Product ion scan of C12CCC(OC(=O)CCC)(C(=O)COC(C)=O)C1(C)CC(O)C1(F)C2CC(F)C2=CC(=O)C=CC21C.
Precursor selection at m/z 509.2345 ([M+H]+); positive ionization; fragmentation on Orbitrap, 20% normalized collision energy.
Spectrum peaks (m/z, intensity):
101.023:100 <C4H5O3+>;261.128:77 <C16H18FO2+>;263.142:42;275.144:56 <C17H20FO2+>;279.139:91 <C16H20FO3+>;303.138:100;321.150:34 <C18H22FO4+>
